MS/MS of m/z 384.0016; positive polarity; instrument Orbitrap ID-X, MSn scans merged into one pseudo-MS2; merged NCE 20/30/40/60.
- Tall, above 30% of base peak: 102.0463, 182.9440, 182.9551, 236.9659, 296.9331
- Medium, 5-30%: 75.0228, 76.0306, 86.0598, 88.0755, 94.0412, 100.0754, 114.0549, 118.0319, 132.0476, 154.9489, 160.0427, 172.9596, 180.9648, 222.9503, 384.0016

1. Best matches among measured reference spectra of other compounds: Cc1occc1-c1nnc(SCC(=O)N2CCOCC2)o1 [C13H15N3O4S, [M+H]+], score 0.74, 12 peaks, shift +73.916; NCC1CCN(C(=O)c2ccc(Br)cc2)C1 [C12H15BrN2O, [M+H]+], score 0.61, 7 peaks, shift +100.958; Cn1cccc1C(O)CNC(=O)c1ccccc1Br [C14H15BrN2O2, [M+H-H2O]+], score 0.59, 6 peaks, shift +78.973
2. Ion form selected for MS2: [M+H]+
3. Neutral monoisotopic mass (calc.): 382.9939
4. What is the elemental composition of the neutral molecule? C14H14BrN3O3S
5. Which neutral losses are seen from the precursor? C4H9NO (morpholine) to 296.9331
6. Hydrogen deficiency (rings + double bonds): 9
7. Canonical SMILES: O=C(CSc1nnc(-c2cccc(Br)c2)o1)N1CCOCC1
